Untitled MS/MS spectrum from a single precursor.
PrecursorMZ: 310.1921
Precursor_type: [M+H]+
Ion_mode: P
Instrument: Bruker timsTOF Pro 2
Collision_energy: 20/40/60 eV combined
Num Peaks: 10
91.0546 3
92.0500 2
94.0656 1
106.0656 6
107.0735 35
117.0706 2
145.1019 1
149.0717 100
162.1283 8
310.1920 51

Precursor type [M+H]+; M(neutral) = 310.1921 - 1.0073 = 309.1848 Da.
At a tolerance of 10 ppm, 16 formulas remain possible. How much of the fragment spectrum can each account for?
C11H25ClFN7 +1.4 ppm, 86%
C16H24FN3O2 -1.4 ppm, 100%
C19H23N3O +2.3 ppm, 100%
C16H27N3OS -8.6 ppm, 100%
Coverage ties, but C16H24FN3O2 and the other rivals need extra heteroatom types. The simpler C19H23N3O is right (+2.3 ppm; RDBE 10).
Interpretation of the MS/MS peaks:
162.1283 C11H16N+, loss of C8H8N2O
149.0717 C8H9N2O+, loss of C11H15N
107.0735 C7H9N+, loss of C12H15N2O
106.0656 C7H8N+, loss of C12H16N2O
Fragment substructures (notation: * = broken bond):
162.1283 *N1CCC(Cc2ccccc2)C1
149.0717 *C(=O)NCc1ccc(C)nc1
107.0735 *Cc1ccc(C)nc1
106.0656 *Cc1ccc(C)nc1
The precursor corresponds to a C19H23N3O species with structure Cc1ccc(CNC(=O)N2CCC(Cc3ccccc3)C2)cn1.
